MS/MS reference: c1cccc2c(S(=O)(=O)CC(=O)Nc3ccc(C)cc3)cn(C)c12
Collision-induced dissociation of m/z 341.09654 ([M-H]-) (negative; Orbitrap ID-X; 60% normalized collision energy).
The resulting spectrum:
63.96183|100%,76.96958|14%,78.98524|15%,106.06562|4%,128.05013|4%,129.05760|57%,130.06538|11%,142.06534|13%,144.08107|11%,158.06044|4%,208.04277|14%,234.02287|6%.
